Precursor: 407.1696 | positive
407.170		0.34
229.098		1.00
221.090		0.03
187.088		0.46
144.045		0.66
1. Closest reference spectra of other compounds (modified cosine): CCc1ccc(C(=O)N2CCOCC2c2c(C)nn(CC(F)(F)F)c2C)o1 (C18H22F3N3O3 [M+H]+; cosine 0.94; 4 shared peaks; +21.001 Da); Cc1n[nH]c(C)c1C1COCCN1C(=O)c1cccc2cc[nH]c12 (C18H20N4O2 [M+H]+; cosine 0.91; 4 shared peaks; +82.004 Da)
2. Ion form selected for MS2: [M+H]+
3. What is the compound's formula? C20H21F3N4O2
4. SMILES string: Cc1nn(CC(F)(F)F)c(C)c1C1COCCN1C(=O)c1cccc2cc[nH]c12
5. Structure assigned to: 7-{3-[3,5-dimethyl-1-(2,2,2-trifluoroethyl)-1H-pyrazol-4-yl]morpholine-4-carbonyl}-1H-indole
6. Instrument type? Bruker timsTOF Pro 2
7. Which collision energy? 20 eV
8. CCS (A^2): 194.4
